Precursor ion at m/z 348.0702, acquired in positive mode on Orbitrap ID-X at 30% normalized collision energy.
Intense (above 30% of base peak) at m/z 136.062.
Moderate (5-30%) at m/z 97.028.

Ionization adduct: [M+H]+
How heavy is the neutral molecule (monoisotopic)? 347.0631
Candidate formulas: C15H8F3N5O2 (-0.2 ppm), C9H16ClF2N5O3S (-0.3 ppm), C10H14N5O7P (-0.5 ppm), C14H15F2NO5S (-2.8 ppm), C14H12F3NO6 (+3.6 ppm); 51 CHNOPSFCl formulas within 5 ppm
Elemental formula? C10H14N5O7P
For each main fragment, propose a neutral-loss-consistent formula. 136.062 C5H6N5+, 97.028 C5H5O2+
Compound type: Purine ribonucleotides
Which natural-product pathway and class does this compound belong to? Carbohydrates > Nucleosides
Connectivity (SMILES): Nc1ncnc2c1ncn2C1OC(COP(=O)(O)O)C(O)C1O
Can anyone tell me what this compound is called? 5'-adenylic acid
Organisms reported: Homo sapiens, Caenorhabditis elegans, among others
